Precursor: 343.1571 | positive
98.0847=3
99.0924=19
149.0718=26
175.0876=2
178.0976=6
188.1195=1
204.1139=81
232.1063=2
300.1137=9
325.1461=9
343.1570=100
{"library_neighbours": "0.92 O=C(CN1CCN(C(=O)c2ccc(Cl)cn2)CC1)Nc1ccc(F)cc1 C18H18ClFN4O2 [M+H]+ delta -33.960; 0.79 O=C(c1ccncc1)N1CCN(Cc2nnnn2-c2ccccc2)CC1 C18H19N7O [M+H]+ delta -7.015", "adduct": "[M+H]+", "formula": "C18H19FN4O2", "groups": "amide; tertiary amine; benzene ring; pyridine; piperazine; aryl fluoride", "smiles": "O=C(CN1CCN(C(=O)c2ccccn2)CC1)Nc1ccc(F)cc1", "instrument": "Bruker timsTOF Pro 2", "collision_energy": "20 eV", "ccs": "182.9"}
